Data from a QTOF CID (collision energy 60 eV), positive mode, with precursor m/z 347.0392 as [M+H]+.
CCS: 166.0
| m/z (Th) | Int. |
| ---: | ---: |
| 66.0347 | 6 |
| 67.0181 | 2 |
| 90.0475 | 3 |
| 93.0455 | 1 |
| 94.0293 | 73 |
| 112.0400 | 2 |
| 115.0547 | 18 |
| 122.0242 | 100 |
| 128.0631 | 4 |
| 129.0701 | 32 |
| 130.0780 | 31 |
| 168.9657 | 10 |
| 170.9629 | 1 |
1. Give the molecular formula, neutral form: C16H15BrN2O2
2. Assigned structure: C(c1ccc(Br)cc1)C1CN(C(=O)c2cccnc2O)C1
